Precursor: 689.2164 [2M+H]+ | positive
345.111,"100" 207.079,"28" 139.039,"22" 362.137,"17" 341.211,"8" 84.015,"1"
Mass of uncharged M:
344.1042
What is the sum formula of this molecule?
C14H20N2O6S
MS2 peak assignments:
345.111 C14H21N2O6S+, 207.079 C7H15N2O3S+, 139.039 C7H7O3+
SMILES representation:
Cc1oc(CN(C)C(=O)C2CCCN2S(C)(=O)=O)cc1C(=O)O
MS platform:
Bruker timsTOF Pro 2
Collision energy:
20 eV
CCS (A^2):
243.4
